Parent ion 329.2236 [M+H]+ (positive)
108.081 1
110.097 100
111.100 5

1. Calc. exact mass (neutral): 328.2151
2. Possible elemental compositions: C14H30F2N2O4 (-3.2 ppm), C20H28N2O2 (+3.8 ppm), C17H32ClF3 (+5.7 ppm); 19 CHNOPSFCl formulas within 10 ppm
3. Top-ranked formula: C20H28N2O2
4. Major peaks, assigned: 110.097 C7H12N+
5. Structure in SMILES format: O=C(N1CCCC(CO)(c2ccccc2)C1)C12CCCN1CCC2
6. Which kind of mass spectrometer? Bruker timsTOF Pro 2
7. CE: 40 eV
8. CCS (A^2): 176.2
